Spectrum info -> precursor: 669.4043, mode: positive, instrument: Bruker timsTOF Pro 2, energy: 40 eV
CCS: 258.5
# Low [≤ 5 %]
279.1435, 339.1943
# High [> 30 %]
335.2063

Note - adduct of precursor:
[2M+H]+
Which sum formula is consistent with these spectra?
C15H25F3N4O
